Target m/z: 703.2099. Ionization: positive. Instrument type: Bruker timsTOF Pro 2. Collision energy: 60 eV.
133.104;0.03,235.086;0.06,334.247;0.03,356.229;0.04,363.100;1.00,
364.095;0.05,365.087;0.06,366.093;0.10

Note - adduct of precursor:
[2M+Na]+
Top-ranked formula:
C15H20N2O5S
Structure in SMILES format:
C1CN(S(C)(=O)=O)CCN1C(=O)c1ccc2c(c1)OCCCO2
